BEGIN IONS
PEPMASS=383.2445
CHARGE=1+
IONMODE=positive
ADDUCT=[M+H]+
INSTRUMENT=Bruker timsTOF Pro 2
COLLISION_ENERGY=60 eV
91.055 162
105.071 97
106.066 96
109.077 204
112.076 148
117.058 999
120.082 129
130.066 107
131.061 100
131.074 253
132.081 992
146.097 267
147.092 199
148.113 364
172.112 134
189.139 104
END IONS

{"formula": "C22H30N4O2", "smiles": "C(C)(C)N1CCN(C(=O)C2CCOC2c2cnn(CC)c2)Cc2ccccc21"}
